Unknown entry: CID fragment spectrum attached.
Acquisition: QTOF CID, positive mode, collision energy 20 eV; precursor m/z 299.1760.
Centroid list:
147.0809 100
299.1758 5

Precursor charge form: [M+H]+. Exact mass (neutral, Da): 298.1681. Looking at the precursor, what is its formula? C18H23N2O2+. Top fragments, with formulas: 147.0809 C10H11O+. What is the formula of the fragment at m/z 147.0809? C10H11O+. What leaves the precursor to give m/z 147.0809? C8H12N2O. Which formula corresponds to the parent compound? C18H22N2O2. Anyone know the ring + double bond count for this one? 9. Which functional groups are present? amide, nitrile, benzene ring. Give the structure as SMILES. N#CC1(C(=O)NCCc2ccc3c(c2)CCO3)CCCCC1. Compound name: 1-cyano-N-[2-(2,3-dihydro-1-benzofuran-5-yl)ethyl]cyclohexane-1-carboxamide.
